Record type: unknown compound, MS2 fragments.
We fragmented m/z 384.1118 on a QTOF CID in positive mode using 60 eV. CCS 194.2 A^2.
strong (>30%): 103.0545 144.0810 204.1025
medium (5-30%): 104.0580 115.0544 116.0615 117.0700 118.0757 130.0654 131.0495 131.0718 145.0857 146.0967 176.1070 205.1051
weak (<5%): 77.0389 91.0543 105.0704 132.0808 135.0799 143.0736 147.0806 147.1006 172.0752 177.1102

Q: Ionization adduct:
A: [M+H]+
Q: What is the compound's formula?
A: C20H18ClN3O3
Q: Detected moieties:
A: ester, methoxy, tertiary amine, benzene ring, aryl chloride
Q: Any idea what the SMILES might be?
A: COC(=O)C1CN(Cc2nnc(-c3ccc(Cl)cc3)o2)Cc2ccccc21
